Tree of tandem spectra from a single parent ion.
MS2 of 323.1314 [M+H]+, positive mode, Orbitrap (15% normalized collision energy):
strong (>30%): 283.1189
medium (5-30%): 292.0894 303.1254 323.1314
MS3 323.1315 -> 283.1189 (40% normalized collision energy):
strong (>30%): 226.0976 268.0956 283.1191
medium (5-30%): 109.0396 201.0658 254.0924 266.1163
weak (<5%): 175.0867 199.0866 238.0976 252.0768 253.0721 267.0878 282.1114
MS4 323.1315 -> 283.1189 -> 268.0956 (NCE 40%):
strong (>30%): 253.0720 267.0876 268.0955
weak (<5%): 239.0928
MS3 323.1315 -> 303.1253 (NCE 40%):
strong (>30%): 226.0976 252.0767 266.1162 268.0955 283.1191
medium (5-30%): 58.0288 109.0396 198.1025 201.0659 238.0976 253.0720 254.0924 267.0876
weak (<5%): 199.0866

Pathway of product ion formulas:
C15H17F2N4O2+ -(F2H2)-> C15H15N4O2+ -(CH3)-> C14H12N4O2+
C15H17F2N4O2+ -(FH)-> C15H16FN4O2+
- So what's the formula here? C15H16F2N4O2
- Structural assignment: c1(C(=O)Nc2cc(C(=O)NC)ccc2C)cn(C)nc1C(F)F
